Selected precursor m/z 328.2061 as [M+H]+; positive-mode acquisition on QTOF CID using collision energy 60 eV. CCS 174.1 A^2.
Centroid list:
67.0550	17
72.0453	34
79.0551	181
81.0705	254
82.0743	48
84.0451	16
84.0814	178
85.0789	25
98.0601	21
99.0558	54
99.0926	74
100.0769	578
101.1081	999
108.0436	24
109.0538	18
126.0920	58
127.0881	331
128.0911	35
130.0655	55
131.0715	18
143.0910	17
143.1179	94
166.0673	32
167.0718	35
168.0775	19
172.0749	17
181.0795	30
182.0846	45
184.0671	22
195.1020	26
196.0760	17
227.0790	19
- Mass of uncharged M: 327.1980
- What's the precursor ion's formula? C16H30N3O2S+
- Label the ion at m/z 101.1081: C5H13N2+
- Loss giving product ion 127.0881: C10H19NOS
- Predicted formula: C16H29N3O2S
- Elucidated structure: C1(SCC)CCCC(NC(=O)N2CCCN(C(C)=O)CC2)C1
